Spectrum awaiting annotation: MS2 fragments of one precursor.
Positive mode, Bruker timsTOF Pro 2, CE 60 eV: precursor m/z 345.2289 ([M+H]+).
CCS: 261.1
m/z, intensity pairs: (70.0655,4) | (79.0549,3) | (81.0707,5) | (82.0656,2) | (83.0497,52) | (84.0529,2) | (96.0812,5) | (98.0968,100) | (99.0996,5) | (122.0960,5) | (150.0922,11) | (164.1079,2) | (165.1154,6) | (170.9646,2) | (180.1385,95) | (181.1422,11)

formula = C19H28N4O2
smiles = CC1CC1C(=O)Nc1cnn(CC2CCCCN2C(=O)C2CC2C)c1
